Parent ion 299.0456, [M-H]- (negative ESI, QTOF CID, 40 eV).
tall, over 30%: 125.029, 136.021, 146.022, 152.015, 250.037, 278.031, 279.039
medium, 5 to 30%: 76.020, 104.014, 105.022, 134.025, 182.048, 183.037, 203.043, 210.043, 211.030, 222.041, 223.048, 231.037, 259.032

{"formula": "C13H8F4N2O2", "smiles": "O=C(Nc1ccc(O)cc1F)c1cccnc1C(F)(F)F", "name": "N-(2-fluoro-4-hydroxyphenyl)-2-(trifluoromethyl)pyridine-3-carboxamide"}
